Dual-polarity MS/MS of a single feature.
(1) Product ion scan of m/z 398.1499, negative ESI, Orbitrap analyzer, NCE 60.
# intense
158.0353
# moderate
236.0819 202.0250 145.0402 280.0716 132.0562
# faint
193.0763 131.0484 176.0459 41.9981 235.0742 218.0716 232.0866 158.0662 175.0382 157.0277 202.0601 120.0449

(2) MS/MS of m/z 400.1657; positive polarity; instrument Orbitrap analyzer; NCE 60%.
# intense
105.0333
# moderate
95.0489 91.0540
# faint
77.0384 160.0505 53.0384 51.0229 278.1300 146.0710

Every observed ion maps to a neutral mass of 399.1572 from 398.1499 as [M-H]-, 399.1584 from 400.1657 as [M+H]+.
1. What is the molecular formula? C24H21N3O3
2. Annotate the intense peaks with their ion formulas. from the [M+H]+ precursor, 105.0333 C7H5O+; 91.0540 C7H7+; 77.0384 C6H5+
3. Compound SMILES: O=C(O)c1ccc2c(c1)nc(NC(=O)c1ccccc1)n2CCCc1ccccc1
